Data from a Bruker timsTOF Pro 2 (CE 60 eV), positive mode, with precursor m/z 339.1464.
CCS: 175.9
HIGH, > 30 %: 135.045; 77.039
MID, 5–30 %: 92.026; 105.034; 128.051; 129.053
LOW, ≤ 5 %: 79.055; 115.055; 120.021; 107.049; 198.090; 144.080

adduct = [M+H]+
formula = C18H18N4O3
smiles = COc1ccccc1C(=O)Nc1cccc(OCCn2cncn2)c1
